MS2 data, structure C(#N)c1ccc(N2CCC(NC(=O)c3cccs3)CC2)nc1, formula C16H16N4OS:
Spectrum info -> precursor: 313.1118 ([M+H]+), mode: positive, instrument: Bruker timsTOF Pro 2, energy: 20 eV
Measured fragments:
intense (>30%): m/z 110.991 [C5H3OS+]	132.056 [C7H6N3+]	186.103 [C11H12N3+]	313.112 [C16H17N4OS+]
Collision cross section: 176.4
